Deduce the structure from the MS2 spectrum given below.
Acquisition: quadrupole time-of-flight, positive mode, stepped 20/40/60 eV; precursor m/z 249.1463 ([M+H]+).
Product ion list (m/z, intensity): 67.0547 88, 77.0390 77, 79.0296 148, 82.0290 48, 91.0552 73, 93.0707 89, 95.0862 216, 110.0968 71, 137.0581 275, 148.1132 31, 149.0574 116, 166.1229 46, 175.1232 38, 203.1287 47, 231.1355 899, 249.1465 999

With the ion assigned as [M+H]+, the free molecule has mass 249.1463 - 1.0073 = 248.1390.
Mass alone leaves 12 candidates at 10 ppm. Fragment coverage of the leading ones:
C13H19F3O +0.9 ppm, 78%
C11H16N6O +1.9 ppm, 100%
C8H17FN6O2 -2.7 ppm, 83%
C11H16N6O explains the most fragment signal, so it is taken as the formula (+1.9 ppm, 7 rings plus double bonds).
Interpretation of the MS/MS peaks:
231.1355 C11H15N6+, loss of water (H2O)
149.0574 C5H5N6+, loss of C6H12O
137.0581 C4H5N6+, loss of C7H12O
95.0862 C7H11+, loss of C4H6N6O
93.0707 C7H9+, loss of C4H8N6O
91.0552 C7H7+, loss of C4H10N6O
67.0547 C5H7+, loss of C6H10N6O
Product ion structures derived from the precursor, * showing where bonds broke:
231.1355 *C1(CNc2ccc3nnnn3n2)CCCCC1
149.0574 *CNc1ccc2nnnn2n1
137.0581 *Nc1ccc2nnnn2n1
95.0862 *CC1(*)CCCCC1
Identification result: 1-[({[1,2,3,4]tetrazolo[1,5-b]pyridazin-6-yl}amino)methyl]cyclohexan-1-ol (C11H16N6O) with SMILES OC1(CNc2ccc3nnnn3n2)CCCCC1.
